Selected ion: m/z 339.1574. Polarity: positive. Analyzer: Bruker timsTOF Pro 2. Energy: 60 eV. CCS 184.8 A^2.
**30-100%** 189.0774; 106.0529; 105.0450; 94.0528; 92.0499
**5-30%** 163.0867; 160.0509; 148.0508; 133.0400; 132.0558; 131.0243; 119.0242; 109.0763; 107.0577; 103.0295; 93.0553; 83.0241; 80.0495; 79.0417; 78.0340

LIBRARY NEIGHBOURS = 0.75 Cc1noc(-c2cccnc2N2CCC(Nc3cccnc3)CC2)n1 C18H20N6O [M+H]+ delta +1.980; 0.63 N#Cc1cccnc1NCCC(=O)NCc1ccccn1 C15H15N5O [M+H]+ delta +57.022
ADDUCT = [M+H]+
FORMULA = C17H18N6O2
PRECURSOR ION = C17H19N6O2+
NAME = 3-{[3-(3-methyl-1,2,4-oxadiazol-5-yl)pyridin-2-yl]amino}-N-[(pyridin-4-yl)methyl]propanamide
SMILES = Cc1noc(-c2cccnc2NCCC(=O)NCc2ccncc2)n1
